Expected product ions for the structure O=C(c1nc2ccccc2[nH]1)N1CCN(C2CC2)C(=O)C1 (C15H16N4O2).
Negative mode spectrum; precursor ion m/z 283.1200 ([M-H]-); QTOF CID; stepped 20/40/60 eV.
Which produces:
283.1202=1.00 C15H15N4O2-
200.0831=0.25 C11H10N3O-
199.0389=0.06 C10H5N3O2-
182.0722=0.05 C11H8N3-
144.0317=0.02 C8H4N2O-
143.0612=0.04
139.0514=0.04 C6H7N2O2-
117.0459=0.50 C7H5N2-
116.0504=0.07
116.0381=0.13 C7H4N2-
